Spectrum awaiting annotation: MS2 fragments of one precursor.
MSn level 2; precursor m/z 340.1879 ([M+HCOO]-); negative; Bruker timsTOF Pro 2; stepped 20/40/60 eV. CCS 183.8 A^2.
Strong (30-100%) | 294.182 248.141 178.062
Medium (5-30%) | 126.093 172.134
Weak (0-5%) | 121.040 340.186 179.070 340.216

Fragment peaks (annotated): 294.182 C15H24N3O3-, 248.141 C13H18N3O2-, 178.062 C8H8N3O2-, 172.134 C9H18NO2-, 126.093 C7H12NO-, 121.040 C6H5N2O-
What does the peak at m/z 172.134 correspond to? C9H18NO2-
Observed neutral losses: CH2O2 (formic acid from the adduct) to 294.182
So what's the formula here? C15H25N3O3
SMILES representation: CCOC1CC(O)(CNC(=O)Cc2cnn(C)c2)C1(C)C
